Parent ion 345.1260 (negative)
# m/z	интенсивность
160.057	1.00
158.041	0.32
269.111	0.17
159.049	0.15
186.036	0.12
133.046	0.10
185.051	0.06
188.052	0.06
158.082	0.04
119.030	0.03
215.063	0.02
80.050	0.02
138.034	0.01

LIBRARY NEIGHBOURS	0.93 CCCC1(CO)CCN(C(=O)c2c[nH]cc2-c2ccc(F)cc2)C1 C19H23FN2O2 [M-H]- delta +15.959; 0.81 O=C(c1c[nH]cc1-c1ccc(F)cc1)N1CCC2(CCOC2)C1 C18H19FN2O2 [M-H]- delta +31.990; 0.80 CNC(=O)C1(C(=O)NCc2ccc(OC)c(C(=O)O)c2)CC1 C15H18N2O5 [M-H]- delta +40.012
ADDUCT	[M-H]-
NEUTRAL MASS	346.1329
CANDIDATE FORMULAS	C18H19FN2O4 (+1.1 ppm), C13H22F4N2O2S (-1.5 ppm), C13H17F3N6O2 (-9.3 ppm), C10H20F2N4O7 (+9.5 ppm); 78 CHNOPSFCl formulas within 10 ppm
FORMULA	C18H19FN2O4
PRECURSOR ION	C18H18FN2O4-
SMILES	C(=O)(c1c[nH]cc1-c1ccc(F)cc1)N1CCC(COC)(C(=O)O)C1
INSTRUMENT	Bruker timsTOF Pro 2
COLLISION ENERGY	60 eV
CCS	186.3
